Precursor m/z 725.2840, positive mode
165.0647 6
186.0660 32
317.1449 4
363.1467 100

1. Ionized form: [2M+H]+
2. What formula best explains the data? C20H18N4O3
3. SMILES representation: Cc1cc(-n2cncn2)ccc1C(=O)N1Cc2ccccc2CC1C(=O)O
4. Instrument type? Bruker timsTOF Pro 2
5. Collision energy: 40 eV
6. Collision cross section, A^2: 270.4
